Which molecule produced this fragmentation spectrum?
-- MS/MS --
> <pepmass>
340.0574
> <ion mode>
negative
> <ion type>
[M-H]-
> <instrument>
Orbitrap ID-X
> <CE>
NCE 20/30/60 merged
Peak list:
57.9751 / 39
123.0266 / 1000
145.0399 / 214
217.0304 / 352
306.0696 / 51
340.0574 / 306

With [M-H]- as the ion type, we get M = 340.0574 + 1.0073 = 341.0647.
5 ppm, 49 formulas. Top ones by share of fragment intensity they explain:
C17H15N3OS2 -2.9 ppm, 100%
C11H14F3N3O4S -3.0 ppm, 100%
C9H17ClFN7S2 -3.7 ppm, 100%
Tie-break: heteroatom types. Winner C17H15N3OS2 (-2.9 ppm, RDBE 12); runner-up C11H14F3N3O4S needs more element kinds.
Explaining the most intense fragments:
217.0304 C10H7N3OS-, loss of C7H7S
123.0266 C7H7S-, loss of C10H7N3OS
Here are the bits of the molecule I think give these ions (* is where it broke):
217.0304 *Cc1nnc(NC(=O)c2ccccc2)s1
123.0266 *Sc1ccc(C)cc1
The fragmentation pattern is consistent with Cc1ccc(SCc2nnc(NC(=O)c3ccccc3)s2)cc1, formula C17H15N3OS2.
Heads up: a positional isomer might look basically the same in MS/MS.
